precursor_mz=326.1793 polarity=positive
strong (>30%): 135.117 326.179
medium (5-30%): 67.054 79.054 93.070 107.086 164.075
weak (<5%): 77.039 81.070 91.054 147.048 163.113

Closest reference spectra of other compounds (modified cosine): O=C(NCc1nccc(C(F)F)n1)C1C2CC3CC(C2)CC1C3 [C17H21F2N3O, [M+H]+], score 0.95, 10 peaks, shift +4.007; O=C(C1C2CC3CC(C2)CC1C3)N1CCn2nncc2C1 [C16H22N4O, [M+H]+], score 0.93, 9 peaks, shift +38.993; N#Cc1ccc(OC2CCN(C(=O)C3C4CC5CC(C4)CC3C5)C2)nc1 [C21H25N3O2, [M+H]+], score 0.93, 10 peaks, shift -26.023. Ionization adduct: [M+H]+. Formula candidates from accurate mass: C14H28FNO4S (-0.9 ppm), C17H27NO3S (+2.6 ppm), C14H26ClF2N3O (-3.8 ppm), C10H21F6N5 (+5.9 ppm), C14H25F2NO5 (+6.0 ppm); 23 CHNOPSFCl formulas within 10 ppm. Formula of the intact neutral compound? C17H27NO3S. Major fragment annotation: 164.075 C6H14NO2S+; 135.117 C10H15+; 93.070 C7H9+. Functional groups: amide, sulfone. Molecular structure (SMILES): S(C)(=O)(=O)CC1(CNC(=O)C2C3CC4CC(C3)CC2C4)CC1. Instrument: Bruker timsTOF Pro 2. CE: 20/40/60 eV combined. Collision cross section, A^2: 174.4.
